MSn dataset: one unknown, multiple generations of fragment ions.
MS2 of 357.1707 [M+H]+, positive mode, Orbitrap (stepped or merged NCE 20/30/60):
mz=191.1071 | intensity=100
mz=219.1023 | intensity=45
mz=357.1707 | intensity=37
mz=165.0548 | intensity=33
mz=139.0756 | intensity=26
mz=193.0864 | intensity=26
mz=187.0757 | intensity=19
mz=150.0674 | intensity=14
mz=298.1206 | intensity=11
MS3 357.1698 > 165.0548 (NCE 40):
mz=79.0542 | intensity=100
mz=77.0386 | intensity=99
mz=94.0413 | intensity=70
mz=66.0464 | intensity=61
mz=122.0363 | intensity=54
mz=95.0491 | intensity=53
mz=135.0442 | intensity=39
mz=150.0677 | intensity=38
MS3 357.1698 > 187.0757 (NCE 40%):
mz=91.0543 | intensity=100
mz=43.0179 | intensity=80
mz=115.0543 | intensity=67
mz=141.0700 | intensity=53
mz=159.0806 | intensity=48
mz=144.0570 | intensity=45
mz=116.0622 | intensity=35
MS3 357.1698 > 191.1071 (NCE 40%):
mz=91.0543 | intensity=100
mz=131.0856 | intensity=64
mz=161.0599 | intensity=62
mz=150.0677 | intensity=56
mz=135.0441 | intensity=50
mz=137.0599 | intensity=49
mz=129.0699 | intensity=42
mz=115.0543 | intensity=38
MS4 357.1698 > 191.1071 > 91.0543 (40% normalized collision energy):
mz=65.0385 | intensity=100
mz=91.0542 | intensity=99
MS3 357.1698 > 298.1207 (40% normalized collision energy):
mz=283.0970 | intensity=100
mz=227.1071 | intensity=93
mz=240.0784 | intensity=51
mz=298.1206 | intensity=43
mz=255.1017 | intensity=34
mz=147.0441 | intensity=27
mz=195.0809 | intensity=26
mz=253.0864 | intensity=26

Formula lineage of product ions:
C21H25O5+ -(C12H16O2)-> C9H9O3+
C21H25O5+ -(C9H14O3)-> C12H11O2+
C21H25O5+ -(C9H10O3)-> C12H15O2+ -(C5H8O2)-> C7H7+
C21H25O5+ -(C3H7O)-> C18H18O4+
Formula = C21H24O5
Class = Phenylpropanoids and polyketides / Stilbenes
Np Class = Shikimates and Phenylpropanoids; Lignans
Name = Carinatone
Smiles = c1(OC)cc(C(=O)C(C)c2cc(CC=C)cc(OC)c2O)ccc1OC
Main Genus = Virola
